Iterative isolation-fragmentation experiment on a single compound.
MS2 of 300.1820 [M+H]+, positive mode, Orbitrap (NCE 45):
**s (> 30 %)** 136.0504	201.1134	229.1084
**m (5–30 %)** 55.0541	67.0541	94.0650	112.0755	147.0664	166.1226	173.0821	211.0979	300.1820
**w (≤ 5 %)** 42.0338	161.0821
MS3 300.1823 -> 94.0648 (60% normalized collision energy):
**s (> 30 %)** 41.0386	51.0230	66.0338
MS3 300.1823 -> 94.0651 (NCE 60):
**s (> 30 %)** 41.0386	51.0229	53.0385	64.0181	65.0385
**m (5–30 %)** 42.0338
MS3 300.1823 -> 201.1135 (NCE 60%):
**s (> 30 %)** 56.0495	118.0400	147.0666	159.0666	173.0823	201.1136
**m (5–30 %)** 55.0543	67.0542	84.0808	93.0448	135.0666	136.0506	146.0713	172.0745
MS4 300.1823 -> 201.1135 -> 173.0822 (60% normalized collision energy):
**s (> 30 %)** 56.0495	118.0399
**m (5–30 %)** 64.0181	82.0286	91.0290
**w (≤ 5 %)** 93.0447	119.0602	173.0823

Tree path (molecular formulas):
C16H22N5O+ -(C10H14N4O)-> C6H8N+
C16H22N5O+ -(C10H14N4O)-> C6H8N+
C16H22N5O+ -(C5H9NO)-> C11H13N4+ -(C2H4)-> C9H9N4+
FORMULA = C16H21N5O
SMILES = O=C(NCC1CC1)C1CCCN(c2ncnc3[nH]ccc23)C1
